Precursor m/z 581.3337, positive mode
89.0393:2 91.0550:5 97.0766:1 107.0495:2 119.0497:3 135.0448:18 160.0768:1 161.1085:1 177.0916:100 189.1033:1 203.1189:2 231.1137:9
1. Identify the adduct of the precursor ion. [2M+H]+
2. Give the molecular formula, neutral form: C16H22N2O3
3. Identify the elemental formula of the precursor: C32H45N4O6+
4. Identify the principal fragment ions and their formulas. 231.1137 C13H15N2O2+, 177.0916 C11H13O2+, 135.0448 C8H7O2+, 119.0497 C8H7O+, 91.0550 C7H7+
5. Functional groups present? amide, lactam, benzene ring
6. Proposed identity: 1-{4-[(propan-2-yloxy)methyl]benzoyl}-1,4-diazepan-5-one
7. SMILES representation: CC(C)OCc1ccc(C(=O)N2CCNC(=O)CC2)cc1
8. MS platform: Bruker timsTOF Pro 2
9. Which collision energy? 60 eV
10. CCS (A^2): 229.7
